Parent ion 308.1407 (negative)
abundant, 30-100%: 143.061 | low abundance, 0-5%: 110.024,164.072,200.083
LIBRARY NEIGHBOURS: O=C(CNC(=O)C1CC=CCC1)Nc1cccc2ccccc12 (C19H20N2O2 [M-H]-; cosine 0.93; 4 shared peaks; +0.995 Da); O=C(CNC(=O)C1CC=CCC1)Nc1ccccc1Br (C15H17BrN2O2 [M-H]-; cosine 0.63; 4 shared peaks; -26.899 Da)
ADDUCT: [M-H]-
CANDIDATE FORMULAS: C18H19N3O2 (+0.8 ppm), C11H19N9S (-1.4 ppm), C15H20FN3O3 (-2.9 ppm), C16H24NO3P (-4.5 ppm), C11H24N3O5P (+8.5 ppm); 26 CHNOPSFCl formulas within 10 ppm
FORMULA: C18H19N3O2
PRECURSOR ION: C18H18N3O2-
FRAGMENTS: 200.083 C11H10N3O-; 143.061 C9H7N2-; 110.024 C5H4NO2-
SMILES: O=C(CNC(=O)C1CC=CCC1)Nc1cccc2cccnc12
NAME: 2-[(cyclohex-3-en-1-yl)formamido]-N-(quinolin-8-yl)acetamide
INSTRUMENT: Bruker timsTOF Pro 2
COLLISION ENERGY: 40 eV
CCS: 176.6
